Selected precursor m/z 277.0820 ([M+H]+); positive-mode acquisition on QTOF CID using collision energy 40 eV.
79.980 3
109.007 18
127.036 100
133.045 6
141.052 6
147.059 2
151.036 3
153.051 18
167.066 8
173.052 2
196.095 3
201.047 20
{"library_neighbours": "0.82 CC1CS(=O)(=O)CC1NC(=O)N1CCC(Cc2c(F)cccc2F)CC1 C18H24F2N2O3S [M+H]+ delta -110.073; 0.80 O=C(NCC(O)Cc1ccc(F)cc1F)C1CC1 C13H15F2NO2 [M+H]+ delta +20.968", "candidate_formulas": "C11H14F2N2O2S (+1.2 ppm), C10H19ClF2O2S (-5.5 ppm), C11H17FN2OS2 (-6.9 ppm), C11H11F3N2O3 (+9.2 ppm); 38 CHNOPSFCl formulas within 10 ppm", "formula": "C11H14F2N2O2S", "fragments": "167.066 C10H9F2+; 153.051 C9H7F2+; 127.036 C7H5F2+", "smiles": "c1cc(F)c(C2CCCN(S(N)(=O)=O)C2)cc1F"}
